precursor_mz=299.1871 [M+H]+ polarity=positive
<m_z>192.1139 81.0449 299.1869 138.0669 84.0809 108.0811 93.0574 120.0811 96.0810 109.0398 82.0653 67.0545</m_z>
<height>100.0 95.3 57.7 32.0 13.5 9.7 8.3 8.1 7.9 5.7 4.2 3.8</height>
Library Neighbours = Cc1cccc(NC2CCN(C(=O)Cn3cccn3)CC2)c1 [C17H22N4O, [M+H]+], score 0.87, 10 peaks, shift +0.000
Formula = C17H22N4O
Rdbe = 9
Smiles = CN(c1ccccc1)C1CCN(C(=O)Cn2cccn2)CC1
Instrument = Bruker timsTOF Pro 2
Collision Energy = 20/40/60 eV combined
Ccs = 163.0
